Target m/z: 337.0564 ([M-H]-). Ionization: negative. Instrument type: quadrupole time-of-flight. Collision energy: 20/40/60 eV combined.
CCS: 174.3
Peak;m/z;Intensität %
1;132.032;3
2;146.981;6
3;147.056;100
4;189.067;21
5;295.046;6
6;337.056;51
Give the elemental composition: C16H13ClF2N2O2. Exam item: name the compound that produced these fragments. 2-chloro-N-(2-acetamido-5-methylphenyl)-4,5-difluorobenzamide. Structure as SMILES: CC(=O)Nc1ccc(C)cc1NC(=O)c1cc(F)c(F)cc1Cl.
